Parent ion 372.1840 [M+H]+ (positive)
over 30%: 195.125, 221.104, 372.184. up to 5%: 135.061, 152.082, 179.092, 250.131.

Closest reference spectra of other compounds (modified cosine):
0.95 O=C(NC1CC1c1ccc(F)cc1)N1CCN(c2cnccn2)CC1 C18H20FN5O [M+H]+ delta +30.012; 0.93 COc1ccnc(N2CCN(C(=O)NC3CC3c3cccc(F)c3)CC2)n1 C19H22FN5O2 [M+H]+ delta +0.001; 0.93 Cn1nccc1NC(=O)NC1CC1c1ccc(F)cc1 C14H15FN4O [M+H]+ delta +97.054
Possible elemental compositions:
C19H22FN5O2 (+2.6 ppm), C20H31Cl2NO (-4.2 ppm), C17H32Cl2FNO2 (-7.2 ppm), C17H30N3O2PS (-7.8 ppm); 55 CHNOPSFCl formulas within 10 ppm
What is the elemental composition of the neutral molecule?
C19H22FN5O2
Assign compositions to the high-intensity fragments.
221.104 C10H13N4O2+; 195.125 C9H15N4O+; 152.082 C7H10N3O+
Structure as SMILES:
COc1ccnc(N2CCN(C(=O)NC3CC3c3ccc(F)cc3)CC2)n1
Instrument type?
Bruker timsTOF Pro 2
Energy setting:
20 eV
CCS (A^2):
181.2
